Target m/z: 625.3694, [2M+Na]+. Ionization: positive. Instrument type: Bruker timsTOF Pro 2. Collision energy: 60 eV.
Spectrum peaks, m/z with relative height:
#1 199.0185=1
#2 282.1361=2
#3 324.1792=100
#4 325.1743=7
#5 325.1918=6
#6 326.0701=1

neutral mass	301.1903
precursor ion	C32H46N10NaO2+
fragments	324.1792 C16H23N5NaO+
formula	C16H23N5O
rdbe	8
groups	amide, pyrazole
smiles	CC(C)n1cc(NC(=O)c2cc(C3CCCCC3)[nH]n2)cn1
